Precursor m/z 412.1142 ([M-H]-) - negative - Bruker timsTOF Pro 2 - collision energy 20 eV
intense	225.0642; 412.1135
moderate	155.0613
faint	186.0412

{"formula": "C19H14F3N7O", "fragments": "225.0642 C11H8F3N2-; 155.0613 C10H7N2-", "groups": "amide, benzene ring, pyridine, pyrazole, trifluoromethyl", "smiles": "n1(-c2ccc(NC(=O)c3cnn(-c4cccc(C)c4)c3C(F)(F)F)cn2)nccn1", "name": "1-(3-methylphenyl)-N-[6-(2H-1,2,3-triazol-2-yl)pyridin-3-yl]-5-(trifluoromethyl)-1H-pyrazole-4-carboxamide"}
